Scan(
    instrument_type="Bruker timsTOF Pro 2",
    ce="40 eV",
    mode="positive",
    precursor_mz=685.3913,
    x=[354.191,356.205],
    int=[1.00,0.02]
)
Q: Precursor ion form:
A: [2M+Na]+
Q: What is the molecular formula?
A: C17H25N5O2
Q: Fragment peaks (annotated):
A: 354.191 C17H25N5NaO2+
